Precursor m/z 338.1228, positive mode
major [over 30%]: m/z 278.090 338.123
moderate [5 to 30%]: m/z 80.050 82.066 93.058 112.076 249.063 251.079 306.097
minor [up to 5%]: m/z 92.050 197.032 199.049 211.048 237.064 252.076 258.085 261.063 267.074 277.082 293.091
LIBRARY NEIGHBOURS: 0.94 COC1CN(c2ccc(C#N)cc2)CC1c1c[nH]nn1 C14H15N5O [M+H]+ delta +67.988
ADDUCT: [M+H]+
FORMULA: C15H14F3N5O
PRECURSOR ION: C15H15F3N5O+
FRAGMENTS: 306.097 C14H11F3N5+; 251.079 C13H10F3N2+; 249.063 C13H8F3N2+
SMILES: COC1CN(c2ccc(C#N)c(C(F)(F)F)c2)CC1c1c[nH]nn1
NAME: 4-[(3S,4S)-3-methoxy-4-(1H-1,2,3-triazol-4-yl)pyrrolidin-1-yl]-2-(trifluoromethyl)benzonitrile
INSTRUMENT: Bruker timsTOF Pro 2
COLLISION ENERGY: 20 eV
CCS: 178.1
